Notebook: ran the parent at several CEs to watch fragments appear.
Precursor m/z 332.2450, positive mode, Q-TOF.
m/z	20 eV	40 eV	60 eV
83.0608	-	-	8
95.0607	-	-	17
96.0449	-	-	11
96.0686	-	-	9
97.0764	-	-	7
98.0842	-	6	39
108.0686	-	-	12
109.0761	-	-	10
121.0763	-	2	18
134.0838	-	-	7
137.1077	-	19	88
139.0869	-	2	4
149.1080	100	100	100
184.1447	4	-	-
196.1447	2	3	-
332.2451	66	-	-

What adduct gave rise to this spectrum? [M+H]+
Assign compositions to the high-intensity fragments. 149.1080 C9H13N2+; 137.1077 C8H13N2+; 121.0763 C7H9N2+; 108.0686 C6H8N2+; 98.0842 C5H10N2+; 96.0449 C5H6NO+; 95.0607 C5H7N2+
What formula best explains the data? C18H29N5O
Q: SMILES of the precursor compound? Cc1nc2n(c1CN1CCN(C3CCN(C)C3=O)CC1)CCCC2
